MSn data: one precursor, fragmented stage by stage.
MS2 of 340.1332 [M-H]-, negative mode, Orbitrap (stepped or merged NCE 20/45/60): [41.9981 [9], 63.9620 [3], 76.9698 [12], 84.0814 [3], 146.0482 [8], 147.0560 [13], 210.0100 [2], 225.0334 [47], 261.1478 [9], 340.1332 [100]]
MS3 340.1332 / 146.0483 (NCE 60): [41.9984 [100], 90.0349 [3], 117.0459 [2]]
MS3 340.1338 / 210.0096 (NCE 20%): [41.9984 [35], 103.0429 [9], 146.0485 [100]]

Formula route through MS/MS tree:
C15H22N3O4S-, minus C7H16NO3S gives C8H6N2O-
C15H22N3O4S-, minus C7H16NO gives C8H6N2O3S-
FORMULA	C15H23N3O4S
SMILES	CC1CN(C(=O)NCc2cccc(NS(C)(=O)=O)c2)CCCO1
